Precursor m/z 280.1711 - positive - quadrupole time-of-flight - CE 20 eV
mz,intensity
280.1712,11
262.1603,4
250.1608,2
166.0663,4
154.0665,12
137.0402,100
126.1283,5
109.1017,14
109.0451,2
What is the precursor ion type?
[M+H]+
What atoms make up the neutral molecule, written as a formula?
C16H22FNO2
What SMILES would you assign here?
Cc1ccc(F)cc1C(=O)NCCC1CCOC(C)C1
